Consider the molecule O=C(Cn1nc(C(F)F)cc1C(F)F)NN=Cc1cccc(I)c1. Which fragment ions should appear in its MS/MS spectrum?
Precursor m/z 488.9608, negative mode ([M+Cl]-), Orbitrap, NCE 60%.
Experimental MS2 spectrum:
50.003|3
126.904|20 I-
135.023|2
137.015|3
141.026|5 C6H3F2N2-
144.019|2
147.016|100 C5H2F3N2-
161.032|6 C6H4F3N2-
164.025|8
167.022|84 C5H3F4N2-
184.031|7
187.011|15
